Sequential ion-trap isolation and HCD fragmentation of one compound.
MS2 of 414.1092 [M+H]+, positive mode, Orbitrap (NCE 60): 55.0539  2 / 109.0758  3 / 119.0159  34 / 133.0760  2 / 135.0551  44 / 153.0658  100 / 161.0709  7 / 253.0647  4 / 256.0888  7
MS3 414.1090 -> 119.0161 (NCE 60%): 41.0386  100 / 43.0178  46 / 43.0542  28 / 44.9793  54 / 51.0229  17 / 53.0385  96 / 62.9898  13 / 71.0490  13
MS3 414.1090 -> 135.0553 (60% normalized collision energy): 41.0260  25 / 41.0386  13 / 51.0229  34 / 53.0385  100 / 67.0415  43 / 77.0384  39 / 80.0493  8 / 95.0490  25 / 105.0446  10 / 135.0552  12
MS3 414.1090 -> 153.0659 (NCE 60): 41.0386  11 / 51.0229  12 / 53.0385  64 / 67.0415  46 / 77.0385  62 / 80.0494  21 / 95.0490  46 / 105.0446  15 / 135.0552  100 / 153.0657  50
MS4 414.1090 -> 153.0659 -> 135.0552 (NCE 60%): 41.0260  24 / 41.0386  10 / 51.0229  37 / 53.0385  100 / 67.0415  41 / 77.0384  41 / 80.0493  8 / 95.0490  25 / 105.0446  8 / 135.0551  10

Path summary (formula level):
C18H19F3N3O3S+ -(C14H12F3N3O)-> C4H7O2S+
C18H19F3N3O3S+ -(C11H12F3NO2S)-> C7H7N2O+
Question: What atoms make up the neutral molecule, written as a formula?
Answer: C18H18F3N3O3S
Question: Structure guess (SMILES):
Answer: O=C(Nc1ccccc1C(F)(F)F)c1c2c(nn1C1CCS(=O)(=O)C1)CCC2
